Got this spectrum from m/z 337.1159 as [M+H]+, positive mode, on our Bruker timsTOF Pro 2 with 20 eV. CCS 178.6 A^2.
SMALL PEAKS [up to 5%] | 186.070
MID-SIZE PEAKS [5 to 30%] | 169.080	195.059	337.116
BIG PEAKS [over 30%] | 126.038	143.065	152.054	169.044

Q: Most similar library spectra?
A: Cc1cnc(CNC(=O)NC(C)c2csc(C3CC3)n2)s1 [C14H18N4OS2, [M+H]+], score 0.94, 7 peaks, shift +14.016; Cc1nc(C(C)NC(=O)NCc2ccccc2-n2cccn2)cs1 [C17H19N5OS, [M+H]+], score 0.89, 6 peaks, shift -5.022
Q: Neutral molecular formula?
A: C15H20N4OS2
Q: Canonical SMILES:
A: Cc1cnc(C(C)NC(=O)NC(C)c2csc(C3CC3)n2)s1
